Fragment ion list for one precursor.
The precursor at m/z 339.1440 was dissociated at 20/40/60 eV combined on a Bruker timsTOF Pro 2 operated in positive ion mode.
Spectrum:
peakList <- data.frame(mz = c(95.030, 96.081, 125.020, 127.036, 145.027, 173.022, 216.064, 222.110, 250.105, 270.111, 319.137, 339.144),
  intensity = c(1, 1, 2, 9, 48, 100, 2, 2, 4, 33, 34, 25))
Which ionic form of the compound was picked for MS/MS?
[M+H]+
Give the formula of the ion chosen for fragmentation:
C16H18F3N4O+
Assignment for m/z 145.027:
C7H4F3+
Can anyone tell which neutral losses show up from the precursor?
FH (hydrogen fluoride) to 319.137
Based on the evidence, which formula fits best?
C16H17F3N4O
Structural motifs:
amide, benzene ring, piperidine, aryl fluoride
Report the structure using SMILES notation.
O=C(c1ccc(C(F)F)c(F)c1)N1CCCC(Cn2cncn2)C1
